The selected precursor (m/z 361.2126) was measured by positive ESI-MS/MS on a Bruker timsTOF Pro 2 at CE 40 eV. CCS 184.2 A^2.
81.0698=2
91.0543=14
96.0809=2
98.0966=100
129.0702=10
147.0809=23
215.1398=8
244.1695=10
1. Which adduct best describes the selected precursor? [M+H]+
2. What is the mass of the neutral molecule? 360.2049
3. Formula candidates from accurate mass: C20H28N2O4 (+1.2 ppm), C17H32ClF3O2 (+2.9 ppm), C23H27F3 (-3.2 ppm), C18H33FN2S2 (-4.4 ppm); 40 CHNOPSFCl formulas within 10 ppm
4. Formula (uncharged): C20H28N2O4
5. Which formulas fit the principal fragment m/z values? 244.1695 C16H22NO+; 147.0809 C10H11O+; 129.0702 C10H9+; 98.0966 C6H12N+; 91.0543 C7H7+
6. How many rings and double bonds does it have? 8
7. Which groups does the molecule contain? carboxylic acid; amide; benzene ring
8. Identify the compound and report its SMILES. CC(=O)N(CC(=O)O)C1CCCN(C(=O)CCCc2ccccc2)CC1
